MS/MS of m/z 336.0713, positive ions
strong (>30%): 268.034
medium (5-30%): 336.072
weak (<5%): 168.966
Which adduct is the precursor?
[M+H]+
neutral_monoisotopic_mass:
335.0633
Neutral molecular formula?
C15H18BrN3O
Peak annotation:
268.034 C12H15BrNO+
What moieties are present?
amide, benzene ring, imidazole, aryl bromide
Proposed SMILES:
CC(CNC(=O)Cc1ccc(Br)cc1)Cn1ccnc1
Can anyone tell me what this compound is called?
2-(4-bromophenyl)-N-[3-(1H-imidazol-1-yl)-2-methylpropyl]acetamide
Instrument:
Bruker timsTOF Pro 2
Collision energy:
20 eV
CCS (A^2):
171.8
